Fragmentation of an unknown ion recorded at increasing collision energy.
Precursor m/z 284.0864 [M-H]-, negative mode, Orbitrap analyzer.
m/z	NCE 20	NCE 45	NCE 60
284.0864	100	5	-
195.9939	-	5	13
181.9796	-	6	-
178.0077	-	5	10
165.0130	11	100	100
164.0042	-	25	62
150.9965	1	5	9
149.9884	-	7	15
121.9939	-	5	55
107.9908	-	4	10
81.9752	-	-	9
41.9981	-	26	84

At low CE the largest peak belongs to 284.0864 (C15H14N3OS-); by high CE, 165.0130 (C7H5N2OS-) is largest.
{"formula": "C15H15N3OS", "name": "2-{[(1-phenylethyl)amino]methyl}-3H,4H-thieno[3,2-d]pyrimidin-4-one", "smiles": "CC(NCc1nc(=O)c2sccc2[nH]1)c1ccccc1"}
